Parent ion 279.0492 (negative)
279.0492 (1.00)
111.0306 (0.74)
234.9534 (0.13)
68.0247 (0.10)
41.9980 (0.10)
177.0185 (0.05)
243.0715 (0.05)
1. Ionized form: [M+Cl]-
2. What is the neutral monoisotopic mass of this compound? 244.0808
3. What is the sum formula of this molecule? C8H12N4O5
4. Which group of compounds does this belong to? Triazole ribonucleosides and ribonucleotides
5. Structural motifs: amide, alcohol
6. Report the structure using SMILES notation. NC(=O)c1ncn(C2OC(CO)C(O)C2O)n1
7. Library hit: ribavirin
8. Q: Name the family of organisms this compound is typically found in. Trichocomaceae
9. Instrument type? Orbitrap ID-X
10. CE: merged NCE 15/20/60
